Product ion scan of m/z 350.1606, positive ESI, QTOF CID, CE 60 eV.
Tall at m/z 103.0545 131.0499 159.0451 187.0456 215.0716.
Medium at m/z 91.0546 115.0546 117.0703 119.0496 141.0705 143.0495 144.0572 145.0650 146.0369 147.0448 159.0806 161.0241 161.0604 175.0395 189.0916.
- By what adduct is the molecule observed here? [M+H]+
- What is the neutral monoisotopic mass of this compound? 349.1525
- Precursor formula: C18H24NO6+
- Key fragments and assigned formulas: 215.0716 C13H11O3+; 175.0395 C10H7O3+; 161.0241 C9H5O3+; 159.0451 C10H7O2+; 147.0448 C9H7O2+; 131.0499 C9H7O+; 115.0546 C9H7+; 103.0545 C8H7+
- Ion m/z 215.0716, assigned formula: C13H11O3+
- Neutral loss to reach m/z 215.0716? C5H13NO3
- Key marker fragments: 91.0546 = benzyl/tropylium
- Assigned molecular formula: C18H23NO6
- Rings/DBs: 8
- Which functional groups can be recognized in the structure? carboxylic acid, lactam, methoxy, benzene ring
- Library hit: 2-(3,4-dihydro-2H-1,5-benzodioxepin-6-yl)-1-(2-methoxyethyl)-6-oxopiperidine-3-carboxylic acid
- SMILES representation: COCCN1C(=O)CCC(C(=O)O)C1c1cccc2c1OCCCO2
